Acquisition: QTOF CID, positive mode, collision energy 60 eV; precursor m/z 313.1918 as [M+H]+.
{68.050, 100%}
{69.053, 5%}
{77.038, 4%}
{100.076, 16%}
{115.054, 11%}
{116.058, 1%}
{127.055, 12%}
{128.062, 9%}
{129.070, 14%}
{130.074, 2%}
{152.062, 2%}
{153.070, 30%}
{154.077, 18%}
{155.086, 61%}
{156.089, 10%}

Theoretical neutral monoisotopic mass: 312.1838
Candidate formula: C19H24N2O2
What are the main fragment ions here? 155.086 C12H11+, 154.077 C12H10+, 153.070 C12H9+, 129.070 C10H9+, 128.062 C10H8+, 127.055 C10H7+, 100.076 C5H10NO+, 68.050 C4H6N+
Are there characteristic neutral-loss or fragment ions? 77.038 = phenyl
Structure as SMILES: COC1CNC(C(=O)N(C)CCc2cccc3ccccc23)C1
